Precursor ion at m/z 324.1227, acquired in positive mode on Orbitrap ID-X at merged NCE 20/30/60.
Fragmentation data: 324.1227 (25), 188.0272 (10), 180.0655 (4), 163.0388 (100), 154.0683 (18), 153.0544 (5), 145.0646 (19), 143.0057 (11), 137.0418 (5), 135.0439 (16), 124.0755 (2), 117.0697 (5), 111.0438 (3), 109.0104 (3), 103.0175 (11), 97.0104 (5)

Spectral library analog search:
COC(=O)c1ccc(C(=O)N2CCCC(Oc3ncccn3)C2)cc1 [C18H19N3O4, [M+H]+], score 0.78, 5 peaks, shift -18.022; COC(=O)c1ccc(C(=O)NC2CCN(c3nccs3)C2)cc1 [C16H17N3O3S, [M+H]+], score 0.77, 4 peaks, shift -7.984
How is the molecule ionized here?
[M+H-H2O]+
Determine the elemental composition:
C19H19NO5
In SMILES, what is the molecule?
COC(=O)c1ccc(C(=O)NCC2(O)CCOc3ccccc32)cc1
